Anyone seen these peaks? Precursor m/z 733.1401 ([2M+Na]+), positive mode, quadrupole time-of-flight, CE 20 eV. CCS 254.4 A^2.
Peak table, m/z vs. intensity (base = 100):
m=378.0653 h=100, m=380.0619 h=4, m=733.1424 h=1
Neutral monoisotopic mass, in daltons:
355.0757
Write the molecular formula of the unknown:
C15H18ClN3O3S
